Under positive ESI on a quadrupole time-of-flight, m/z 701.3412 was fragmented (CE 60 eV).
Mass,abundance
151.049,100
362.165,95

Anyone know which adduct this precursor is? [2M+Na]+
What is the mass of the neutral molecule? 339.1758
What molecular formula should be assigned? C17H23F2N3O2
Ion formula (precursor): C34H46F4N6NaO4+
Structure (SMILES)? Fc1ccc(F)c(CN(C(=O)NCC(=O)N(C)C)C2CCCC2)c1
